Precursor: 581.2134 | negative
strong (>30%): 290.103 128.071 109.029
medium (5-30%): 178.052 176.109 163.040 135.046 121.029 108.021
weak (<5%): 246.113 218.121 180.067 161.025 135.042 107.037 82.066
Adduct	[2M-H]-
Neutral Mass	291.1107
Formula	C15H17NO5
Fragments	290.103 C15H16NO5-; 176.109 C11H14NO-; 128.071 C6H10NO2-; 109.029 C6H5O2-; 108.021 C6H4O2-
Smiles	CC(NC(=O)C1COc2ccccc2O1)(C(=O)O)C1CC1
Instrument	Bruker timsTOF Pro 2
Collision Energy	60 eV
Ccs	232.3
